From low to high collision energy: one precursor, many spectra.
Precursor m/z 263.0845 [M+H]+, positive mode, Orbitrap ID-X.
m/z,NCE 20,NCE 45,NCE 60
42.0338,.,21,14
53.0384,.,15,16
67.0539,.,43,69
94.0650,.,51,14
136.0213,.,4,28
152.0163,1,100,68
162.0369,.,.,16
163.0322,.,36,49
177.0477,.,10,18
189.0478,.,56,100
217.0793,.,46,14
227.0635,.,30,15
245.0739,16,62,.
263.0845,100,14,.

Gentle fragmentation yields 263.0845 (C13H15N2O2S+) as the main ion, while stronger fragmentation makes 189.0478 (C10H9N2S+) the main ion.
{"fragments": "245.0739 C13H13N2OS+, 227.0635 C13H11N2S+, 217.0793 C12H13N2S+, 189.0478 C10H9N2S+, 177.0477 C9H9N2S+, 163.0322 C8H7N2S+, 162.0369 C9H8NS+, 136.0213 C7H6NS+", "formula": "C13H14N2O2S", "smiles": "O=C(O)C1CCCN(c2nc3ccccc3s2)C1"}
